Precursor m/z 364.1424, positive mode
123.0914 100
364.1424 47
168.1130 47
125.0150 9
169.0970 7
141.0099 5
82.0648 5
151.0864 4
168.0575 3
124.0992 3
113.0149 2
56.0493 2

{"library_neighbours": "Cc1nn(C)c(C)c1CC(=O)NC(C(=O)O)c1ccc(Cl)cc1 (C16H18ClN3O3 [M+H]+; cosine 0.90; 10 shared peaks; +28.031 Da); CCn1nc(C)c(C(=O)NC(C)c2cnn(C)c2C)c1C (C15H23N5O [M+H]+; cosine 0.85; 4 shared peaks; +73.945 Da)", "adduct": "[M+H]+", "candidate_formulas": "C9H24ClFN7O3P (+0.1 ppm), C18H22ClN3O3 (+0.4 ppm), C11H22ClN9OS (-1.5 ppm); 39 CHNOPSFCl formulas within 5 ppm", "formula": "C18H22ClN3O3", "groups": "carboxylic acid, amide, benzene ring, pyrazole, aryl chloride", "name": "2-(4-chlorophenyl)-2-[2-(1,3,5-trimethyl-1H-pyrazol-4-yl)acetamido]butanoic acid", "smiles": "N(C(=O)Cc1c(C)nn(C)c1C)C(CC)(C(=O)O)c1ccc(Cl)cc1", "instrument": "Orbitrap ID-X", "collision_energy": "merged NCE 20/45/60"}
